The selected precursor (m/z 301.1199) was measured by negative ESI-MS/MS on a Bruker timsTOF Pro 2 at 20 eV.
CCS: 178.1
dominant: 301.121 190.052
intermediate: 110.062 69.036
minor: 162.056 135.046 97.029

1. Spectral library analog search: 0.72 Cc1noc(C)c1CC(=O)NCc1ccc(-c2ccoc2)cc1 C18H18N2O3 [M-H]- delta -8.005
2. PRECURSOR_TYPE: [M-H]-
3. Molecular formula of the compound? C16H18N2O4
4. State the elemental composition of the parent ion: C16H17N2O4-
5. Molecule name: methyl 4-{[2-(3,5-dimethyl-1,2-oxazol-4-yl)acetamido]methyl}benzoate
6. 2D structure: COC(=O)c1ccc(CNC(=O)Cc2c(C)noc2C)cc1
